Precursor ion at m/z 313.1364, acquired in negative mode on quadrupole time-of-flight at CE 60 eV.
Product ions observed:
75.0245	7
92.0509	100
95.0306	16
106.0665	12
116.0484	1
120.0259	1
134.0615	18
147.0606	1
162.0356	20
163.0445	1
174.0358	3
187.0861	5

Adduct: [M-H]-
Formula: C18H19FN2O2
Smiles: Cc1cc(C(=O)NC2(c3cccc(F)c3)CCOCC2)ccn1
